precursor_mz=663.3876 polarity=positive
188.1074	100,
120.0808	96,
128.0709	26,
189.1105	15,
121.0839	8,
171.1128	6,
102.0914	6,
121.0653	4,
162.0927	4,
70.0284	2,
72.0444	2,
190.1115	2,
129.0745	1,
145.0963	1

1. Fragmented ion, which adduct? [2M+H]+
2. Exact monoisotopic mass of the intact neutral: 331.1896
3. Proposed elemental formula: C18H25N3O3
4. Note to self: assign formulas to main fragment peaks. 188.1074 C12H14NO+, 171.1128 C8H15N2O2+, 128.0709 C6H10NO2+, 120.0808 C8H10N+, 102.0914 C5H12NO+
5. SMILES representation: CC(NC(=O)N1CCOCC1C)c1ccc(NC(=O)C2CC2)cc1
6. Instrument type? Bruker timsTOF Pro 2
7. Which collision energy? 60 eV
8. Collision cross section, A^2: 253.2
